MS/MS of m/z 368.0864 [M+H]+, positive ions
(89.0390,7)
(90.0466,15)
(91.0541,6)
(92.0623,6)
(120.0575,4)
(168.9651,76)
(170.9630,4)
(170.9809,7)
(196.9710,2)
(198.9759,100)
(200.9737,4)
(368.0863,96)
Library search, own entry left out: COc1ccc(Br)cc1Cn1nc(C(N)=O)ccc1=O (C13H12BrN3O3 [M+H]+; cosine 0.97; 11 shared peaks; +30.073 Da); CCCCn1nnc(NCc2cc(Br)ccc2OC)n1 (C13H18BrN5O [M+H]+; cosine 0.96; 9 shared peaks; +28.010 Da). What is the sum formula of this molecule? C17H22BrNO3. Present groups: carboxylic acid, methoxy, tertiary amine, benzene ring, pyrrolidine, aryl bromide. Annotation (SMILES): C1CCC2C(C1)CC(C(=O)O)N2Cc1cc(Br)ccc1OC. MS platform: Bruker timsTOF Pro 2. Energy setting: 20/40/60 eV combined. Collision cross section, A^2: 172.9.
